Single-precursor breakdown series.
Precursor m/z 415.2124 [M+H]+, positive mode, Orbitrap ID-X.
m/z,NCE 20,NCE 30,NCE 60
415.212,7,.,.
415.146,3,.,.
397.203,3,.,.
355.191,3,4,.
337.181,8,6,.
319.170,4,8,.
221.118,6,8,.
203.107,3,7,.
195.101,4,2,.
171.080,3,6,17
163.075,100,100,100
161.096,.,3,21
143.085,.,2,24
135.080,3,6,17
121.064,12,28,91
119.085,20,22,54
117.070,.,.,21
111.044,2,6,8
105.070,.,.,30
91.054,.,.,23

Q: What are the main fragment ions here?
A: 171.080 C12H11O+; 163.075 C10H11O2+; 161.096 C11H13O+; 143.085 C11H11+; 135.080 C9H11O+; 121.064 C8H9O+; 119.085 C9H11+; 117.070 C9H9+
Q: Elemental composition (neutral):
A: C24H30O6
Q: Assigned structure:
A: COC(=O)C1CC2=CC(=O)CCC2(C)C23OC2CC2(C)C(CCC24CCC(=O)O4)C13
Q: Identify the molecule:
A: Eplerenone
